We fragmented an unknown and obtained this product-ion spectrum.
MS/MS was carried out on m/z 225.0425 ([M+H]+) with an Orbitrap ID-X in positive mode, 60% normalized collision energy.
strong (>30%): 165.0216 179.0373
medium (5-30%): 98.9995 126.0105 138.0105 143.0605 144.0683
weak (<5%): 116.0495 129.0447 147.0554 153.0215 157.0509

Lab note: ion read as [M+H]+, so M = 225.0425 - 1.0073 = 224.0352 Da.
5 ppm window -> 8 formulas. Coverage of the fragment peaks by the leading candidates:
C10H9ClN2O2 -0.1 ppm, 98%
C9H9N2O3P +0.6 ppm, 98%
C7H12O6S -1.1 ppm, 69%
C5H6F2N4O4 -2.2 ppm, 68%
Fragments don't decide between C10H9ClN2O2 and C9H9N2O3P here. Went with C10H9ClN2O2 (-0.1 ppm, RDBE 7).
Main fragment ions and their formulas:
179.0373 C9H8ClN2+, loss of formic acid (or H2O + CO) (CH2O2)
165.0216 C8H6ClN2+, loss of acetic acid (C2H4O2)
153.0215 C7H6ClN2+, loss of C3H4O2
144.0683 C9H8N2+, loss of CH2ClO2
143.0605 C9H7N2+, loss of CH3ClO2
Fragments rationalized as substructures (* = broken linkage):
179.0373 *CCc1nc2c(Cl)cccc2[nH]1
165.0216 *Cc1nc2c(Cl)cccc2[nH]1
153.0215 *c1nc2c(Cl)cccc2[nH]1
144.0683 *CCc1nc2c(*)cccc2[nH]1
Structure: Clc1cccc2[nH]c(CCC(=O)O)nc12 (C10H9ClN2O2).
